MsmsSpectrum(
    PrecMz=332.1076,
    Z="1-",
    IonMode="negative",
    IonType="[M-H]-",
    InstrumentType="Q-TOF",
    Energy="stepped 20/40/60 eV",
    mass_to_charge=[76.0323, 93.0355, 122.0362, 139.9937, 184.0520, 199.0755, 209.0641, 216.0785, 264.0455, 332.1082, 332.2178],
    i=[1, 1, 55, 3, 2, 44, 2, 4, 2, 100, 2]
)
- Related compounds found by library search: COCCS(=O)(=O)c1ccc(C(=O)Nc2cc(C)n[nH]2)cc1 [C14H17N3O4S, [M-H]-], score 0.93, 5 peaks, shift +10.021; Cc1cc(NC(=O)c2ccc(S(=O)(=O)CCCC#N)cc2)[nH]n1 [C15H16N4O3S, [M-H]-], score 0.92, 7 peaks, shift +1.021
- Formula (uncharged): C16H19N3O3S
- Formula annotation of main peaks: 122.0362 C5H4N3O-
- Output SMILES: Cc1cc(NC(=O)c2ccc(S(=O)(=O)C3CCCC3)cc2)[nH]n1
- Give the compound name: 4-(cyclopentanesulfonyl)-N-(3-methyl-1H-pyrazol-5-yl)benzamide
